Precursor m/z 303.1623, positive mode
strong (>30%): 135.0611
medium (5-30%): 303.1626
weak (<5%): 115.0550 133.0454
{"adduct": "[M+H]+", "formula": "C16H19FN4O", "precursor_ion": "C16H20FN4O+", "fragments": "135.0611 C9H8F+", "smiles": "OC1(Cn2ccnn2)CCN(CC=Cc2ccc(F)cc2)C1", "instrument": "Bruker timsTOF Pro 2", "collision_energy": "20 eV", "ccs": "175.1"}
